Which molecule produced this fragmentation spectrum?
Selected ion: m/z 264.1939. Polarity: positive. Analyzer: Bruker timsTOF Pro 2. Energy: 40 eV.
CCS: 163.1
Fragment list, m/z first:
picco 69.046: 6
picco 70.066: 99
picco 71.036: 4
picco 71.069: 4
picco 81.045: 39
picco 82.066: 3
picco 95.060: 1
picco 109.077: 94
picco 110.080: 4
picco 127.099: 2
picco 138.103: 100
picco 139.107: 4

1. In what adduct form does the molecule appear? [M+H]+
2. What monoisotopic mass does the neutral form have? 263.1858
3. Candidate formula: C12H21N7
4. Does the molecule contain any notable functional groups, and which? secondary amine, pyrazole
5. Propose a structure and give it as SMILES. CCCCn1nnnc1CNC(C)Cn1cccn1
